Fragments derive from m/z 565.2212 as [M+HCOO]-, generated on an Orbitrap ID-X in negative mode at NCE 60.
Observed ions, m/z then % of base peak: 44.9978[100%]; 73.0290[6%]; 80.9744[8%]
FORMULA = C28H37ClO7
FRAGMENTS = 73.0290 C3H5O2-, 44.9978 CHO2-
RDBE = 10
CLASS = Pregnane steroids
NAME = Beclomethasone dipropionate
SMILES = CCC(=O)OCC(=O)C1(OC(=O)CC)C(C)CC2C3CCC4=CC(=O)C=CC4(C)C3(Cl)C(O)CC21C
